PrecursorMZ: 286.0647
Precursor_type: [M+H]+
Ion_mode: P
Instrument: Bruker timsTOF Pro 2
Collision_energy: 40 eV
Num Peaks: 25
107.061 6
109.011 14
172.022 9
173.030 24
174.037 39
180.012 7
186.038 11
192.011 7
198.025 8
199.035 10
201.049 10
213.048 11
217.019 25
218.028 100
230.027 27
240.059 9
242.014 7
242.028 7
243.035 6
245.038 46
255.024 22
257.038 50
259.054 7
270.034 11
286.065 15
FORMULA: C14H11N3O2S
SMILES: Cn1cc(C=Cc2nc3ccc(C(=O)O)cc3s2)cn1
